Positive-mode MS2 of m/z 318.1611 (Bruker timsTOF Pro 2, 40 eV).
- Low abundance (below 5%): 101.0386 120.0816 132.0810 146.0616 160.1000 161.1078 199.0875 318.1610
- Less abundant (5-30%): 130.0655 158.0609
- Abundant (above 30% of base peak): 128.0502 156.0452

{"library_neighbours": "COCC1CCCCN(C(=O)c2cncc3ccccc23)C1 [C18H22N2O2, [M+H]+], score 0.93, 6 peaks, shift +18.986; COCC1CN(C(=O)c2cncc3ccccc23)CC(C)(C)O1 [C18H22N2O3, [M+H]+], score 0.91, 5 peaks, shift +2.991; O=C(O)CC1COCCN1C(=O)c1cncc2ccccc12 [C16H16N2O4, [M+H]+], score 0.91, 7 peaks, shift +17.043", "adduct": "[M+H]+", "formula": "C20H19N3O", "precursor_ion": "C20H20N3O+", "groups": "amide; aniline nitrogen; benzene ring; pyridine; piperazine", "smiles": "O=C(c1cncc2ccccc12)N1CCN(c2ccccc2)CC1"}
